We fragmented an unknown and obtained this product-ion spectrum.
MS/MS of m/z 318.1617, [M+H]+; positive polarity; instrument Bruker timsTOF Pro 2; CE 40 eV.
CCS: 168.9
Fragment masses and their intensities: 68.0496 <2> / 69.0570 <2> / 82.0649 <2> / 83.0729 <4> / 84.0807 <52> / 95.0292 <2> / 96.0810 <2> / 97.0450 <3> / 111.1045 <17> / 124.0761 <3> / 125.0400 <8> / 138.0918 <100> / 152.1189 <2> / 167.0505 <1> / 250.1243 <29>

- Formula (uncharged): C17H20FN3O2
- Inferred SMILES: C(C1CCCN1C(=O)CCOc1ccc(F)cc1)n1cccn1
- Name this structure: 3-(4-fluorophenoxy)-1-{2-[(1H-pyrazol-1-yl)methyl]pyrrolidin-1-yl}propan-1-one
